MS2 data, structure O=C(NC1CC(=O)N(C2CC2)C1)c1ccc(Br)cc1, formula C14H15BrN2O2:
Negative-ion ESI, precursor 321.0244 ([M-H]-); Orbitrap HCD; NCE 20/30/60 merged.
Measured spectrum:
<data>
<Peak mz="41.9979" i="0.74" annotation="CNO-"/>
<Peak mz="78.9180" i="0.86" annotation="Br-"/>
<Peak mz="122.0601" i="0.03" annotation="C7H8NO-"/>
<Peak mz="179.9438" i="0.03" annotation="C7H3BrN-"/>
<Peak mz="197.9544" i="0.93" annotation="C7H5BrNO-"/>
<Peak mz="321.0222" i="1.00" annotation="C14H14BrN2O2-"/>
</data>
